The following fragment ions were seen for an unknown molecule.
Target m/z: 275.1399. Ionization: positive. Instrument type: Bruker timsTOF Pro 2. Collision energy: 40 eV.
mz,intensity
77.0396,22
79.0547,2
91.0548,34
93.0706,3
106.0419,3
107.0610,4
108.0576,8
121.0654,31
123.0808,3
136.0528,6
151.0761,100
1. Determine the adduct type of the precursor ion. [M+H]+
2. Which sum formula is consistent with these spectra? C15H18N2O3
3. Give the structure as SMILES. COc1cc(CNc2ccc(CO)cn2)cc(OC)c1
